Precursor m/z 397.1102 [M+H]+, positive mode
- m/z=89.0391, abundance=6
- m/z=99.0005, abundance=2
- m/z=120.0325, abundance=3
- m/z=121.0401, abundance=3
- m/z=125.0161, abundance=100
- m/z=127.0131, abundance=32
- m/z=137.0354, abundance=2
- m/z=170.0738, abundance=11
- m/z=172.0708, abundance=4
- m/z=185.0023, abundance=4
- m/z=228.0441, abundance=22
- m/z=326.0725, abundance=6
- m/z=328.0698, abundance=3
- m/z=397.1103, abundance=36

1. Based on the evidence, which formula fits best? C17H21ClN4O3S
2. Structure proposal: CCN(Cc1cccc(Cl)c1)C(=O)Nc1ccc(S(=O)(=O)N(C)C)cn1
3. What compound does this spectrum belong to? 3-[(3-chlorophenyl)methyl]-1-[5-(dimethylsulfamoyl)pyridin-2-yl]-3-ethylurea
4. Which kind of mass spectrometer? Bruker timsTOF Pro 2
5. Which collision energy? 20/40/60 eV combined
6. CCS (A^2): 195.5
